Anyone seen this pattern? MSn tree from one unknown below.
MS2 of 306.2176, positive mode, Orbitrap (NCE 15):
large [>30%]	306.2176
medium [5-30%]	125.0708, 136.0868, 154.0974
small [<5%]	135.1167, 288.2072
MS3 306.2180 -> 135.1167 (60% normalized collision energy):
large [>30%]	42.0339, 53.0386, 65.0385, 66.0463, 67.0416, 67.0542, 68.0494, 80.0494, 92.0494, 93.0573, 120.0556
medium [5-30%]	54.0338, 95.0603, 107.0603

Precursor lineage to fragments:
C17H28N3O2+ -(C7H13N3O2)-> C10H15+
- Which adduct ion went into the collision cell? [M+H]+
- MolecularFormula: C17H27N3O2
- Report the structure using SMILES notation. Cn1nccc1C1(O)CN(C(=O)CCCC2CCCCC2)C1
